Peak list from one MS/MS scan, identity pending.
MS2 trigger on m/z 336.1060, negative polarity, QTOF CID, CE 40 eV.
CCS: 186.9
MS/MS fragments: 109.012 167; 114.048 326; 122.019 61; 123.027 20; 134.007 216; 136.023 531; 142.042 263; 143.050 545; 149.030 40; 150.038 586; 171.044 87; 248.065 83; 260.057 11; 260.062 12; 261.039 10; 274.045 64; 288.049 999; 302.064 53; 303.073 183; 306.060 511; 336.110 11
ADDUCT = [M-H]-
FORMULA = C20H19NO2S
GROUPS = amide; phenol; thioether; benzene ring
SMILES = CSc1ccc(CN(C)C(=O)c2cc3ccccc3cc2O)cc1
